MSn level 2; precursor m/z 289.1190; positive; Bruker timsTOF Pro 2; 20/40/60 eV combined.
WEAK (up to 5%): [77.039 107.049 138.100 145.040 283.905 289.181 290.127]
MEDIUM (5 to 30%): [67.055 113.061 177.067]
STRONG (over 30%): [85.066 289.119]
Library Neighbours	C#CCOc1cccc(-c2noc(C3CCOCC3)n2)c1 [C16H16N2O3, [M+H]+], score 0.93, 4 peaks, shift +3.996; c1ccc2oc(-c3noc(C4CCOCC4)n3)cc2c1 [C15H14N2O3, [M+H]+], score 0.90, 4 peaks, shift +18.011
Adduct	[M+H]+
Neutral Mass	288.1110
Candidate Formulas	C8H22ClN4O3P (-0.3 ppm), C15H16N2O4 (+2.5 ppm), C13H18F2N2OS (+3.2 ppm), C7H21ClN6O2S (-6.2 ppm), C8H21FN4O2S2 (+9.5 ppm); 37 CHNOPSFCl formulas within 10 ppm
Formula	C15H16N2O4
Precursor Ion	C15H17N2O4+
Diagnostic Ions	77.039 = phenyl
Rdbe	9
Smiles	COC(=O)c1ccc(-c2noc(C3CCOCC3)n2)cc1
